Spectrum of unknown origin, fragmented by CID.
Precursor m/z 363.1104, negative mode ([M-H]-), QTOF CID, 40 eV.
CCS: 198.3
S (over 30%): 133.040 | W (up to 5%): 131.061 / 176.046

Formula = C19H16N4O4
Smiles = NC(=O)Nc1cccc(NC(=O)c2cc(-c3ccc4c(c3)CCO4)no2)c1
